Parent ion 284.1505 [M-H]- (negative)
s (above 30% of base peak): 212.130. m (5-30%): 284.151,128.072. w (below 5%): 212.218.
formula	C14H23NO5
smiles	CCOC1CC1C(=O)N(CCC(=O)O)CC1CCCO1
instrument	Bruker timsTOF Pro 2
collision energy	20 eV
ccs	170.1
